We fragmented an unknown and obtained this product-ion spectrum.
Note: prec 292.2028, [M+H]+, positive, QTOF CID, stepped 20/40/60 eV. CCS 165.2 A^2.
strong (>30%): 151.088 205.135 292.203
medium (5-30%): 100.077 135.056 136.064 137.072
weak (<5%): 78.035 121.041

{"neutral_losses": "C4H9NO (morpholine) to 205.135", "formula": "C16H25N3O2", "groups": "methoxy; tertiary amine; aniline nitrogen; pyridine; piperidine; morpholine", "smiles": "COc1cccnc1N1CCCC(CN2CCOCC2)C1"}
